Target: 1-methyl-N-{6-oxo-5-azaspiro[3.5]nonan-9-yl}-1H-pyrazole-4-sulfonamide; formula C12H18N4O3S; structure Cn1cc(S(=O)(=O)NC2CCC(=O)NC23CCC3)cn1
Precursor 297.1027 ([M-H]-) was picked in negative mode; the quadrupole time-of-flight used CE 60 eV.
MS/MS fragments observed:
strong (>30%): 77.9660 [NO2S-] 81.0465 [C4H5N2-]
medium (5-30%): 145.0080 [C4H5N2O2S-]
weak (<5%): 63.9633 [O2S-] 78.9737 [HNO2S-] 160.0186 [C4H6N3O2S-]
